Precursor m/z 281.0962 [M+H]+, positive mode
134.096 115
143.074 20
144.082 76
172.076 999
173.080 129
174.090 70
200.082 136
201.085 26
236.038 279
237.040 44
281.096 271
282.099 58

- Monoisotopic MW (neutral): 280.0882
- What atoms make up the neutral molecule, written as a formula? C13H16N2O3S
- What's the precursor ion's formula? C13H17N2O3S+
- What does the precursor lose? C2H7N (dimethylamine or ethylamine) to 236.038
- Detected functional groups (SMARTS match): amide, sulfonamide, benzene ring, alkyne
- 2D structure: C#CCNC(=O)Cc1ccc(S(=O)(=O)NCC)cc1
- Instrument: Bruker timsTOF Pro 2
- Energy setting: 20 eV
- Collision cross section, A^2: 171.9
